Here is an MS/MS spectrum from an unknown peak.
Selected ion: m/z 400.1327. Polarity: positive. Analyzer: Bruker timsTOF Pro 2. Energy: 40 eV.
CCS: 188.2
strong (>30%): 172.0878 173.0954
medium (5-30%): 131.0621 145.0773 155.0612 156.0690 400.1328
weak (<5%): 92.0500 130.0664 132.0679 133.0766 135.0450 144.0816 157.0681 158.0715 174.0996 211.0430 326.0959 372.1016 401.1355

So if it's [M+H]+, the molecule itself is 400.1327 - 1.0073 = 399.1254 Da.
Mass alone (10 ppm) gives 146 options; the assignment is C20H21N3O4S, error +0.4 ppm, RDBE 12.
Sub-formulas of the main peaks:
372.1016 C18H18N3O4S+, loss of ethylene (C2H4)
172.0878 C10H10N3+, loss of C10H12O4S
155.0612 C10H7N2+, loss of C10H15NO4S
145.0773 C9H9N2+, loss of C11H13NO4S
Matched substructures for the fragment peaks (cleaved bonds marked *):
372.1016 *OC(=O)Cc1cccc(S(=O)(=O)Nc2cc(C)nn2-c2ccccc2)c1
172.0878 *Nc1cc(C)nn1-c1ccccc1
155.0612 *c1cc(C)nn1-c1ccccc1
145.0773 *c1cc(*)n(-c2ccccc2)n1
All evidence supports C20H21N3O4S with the connectivity CCOC(=O)Cc1cccc(S(=O)(=O)Nc2cc(C)nn2-c2ccccc2)c1.
